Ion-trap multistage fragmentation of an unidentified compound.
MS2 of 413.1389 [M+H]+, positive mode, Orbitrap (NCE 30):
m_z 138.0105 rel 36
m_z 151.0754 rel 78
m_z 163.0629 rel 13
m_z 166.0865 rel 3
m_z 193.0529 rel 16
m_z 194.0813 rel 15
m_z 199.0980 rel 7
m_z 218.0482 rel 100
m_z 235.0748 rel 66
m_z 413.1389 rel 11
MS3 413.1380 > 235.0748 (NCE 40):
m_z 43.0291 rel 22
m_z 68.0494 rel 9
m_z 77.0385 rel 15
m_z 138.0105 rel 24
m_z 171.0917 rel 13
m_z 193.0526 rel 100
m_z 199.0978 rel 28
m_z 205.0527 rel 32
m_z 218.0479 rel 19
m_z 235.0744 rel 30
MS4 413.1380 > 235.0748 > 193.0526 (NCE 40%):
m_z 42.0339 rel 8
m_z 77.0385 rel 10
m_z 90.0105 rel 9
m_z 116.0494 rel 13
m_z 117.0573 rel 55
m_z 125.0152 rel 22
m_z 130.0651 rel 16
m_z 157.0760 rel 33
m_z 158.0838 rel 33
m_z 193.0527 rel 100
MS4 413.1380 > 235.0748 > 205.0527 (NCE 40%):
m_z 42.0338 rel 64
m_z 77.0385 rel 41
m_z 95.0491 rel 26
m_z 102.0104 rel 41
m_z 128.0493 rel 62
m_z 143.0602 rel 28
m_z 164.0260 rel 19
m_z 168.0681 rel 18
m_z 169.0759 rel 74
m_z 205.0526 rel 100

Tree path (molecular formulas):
C21H22ClN4O3+ -(C10H10O3)-> C11H12ClN4+ -(CH2N2)-> C10H10ClN2+
C21H22ClN4O3+ -(C10H10O3)-> C11H12ClN4+ -(H2N2)-> C11H10ClN2+
Identify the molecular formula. C21H21ClN4O3
Assigned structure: COc1ccc(CC(=O)NN=Cc2c(C)nn(-c3ccccc3)c2Cl)cc1OC
